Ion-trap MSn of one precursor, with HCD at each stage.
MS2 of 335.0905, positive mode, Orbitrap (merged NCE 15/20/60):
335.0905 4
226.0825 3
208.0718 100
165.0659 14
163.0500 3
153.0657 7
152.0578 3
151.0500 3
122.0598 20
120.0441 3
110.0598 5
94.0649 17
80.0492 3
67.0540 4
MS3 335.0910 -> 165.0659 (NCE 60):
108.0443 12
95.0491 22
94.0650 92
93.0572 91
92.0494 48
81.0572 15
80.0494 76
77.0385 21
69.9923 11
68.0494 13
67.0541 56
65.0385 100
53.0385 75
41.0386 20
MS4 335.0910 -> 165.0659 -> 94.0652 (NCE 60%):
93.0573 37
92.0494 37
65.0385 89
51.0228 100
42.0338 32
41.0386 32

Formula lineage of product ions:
C15H16ClN4O3+ -(C7H7ClN2O)-> C8H9N2O2+ -(C2HNO2)-> C6H8N+
1. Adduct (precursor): [M+H]+
2. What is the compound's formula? C15H15ClN4O3
3. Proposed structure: C(=O)(Nc1ccccc1Cl)N1CCC(c2cc(=O)[nH]c(=O)[nH]2)C1
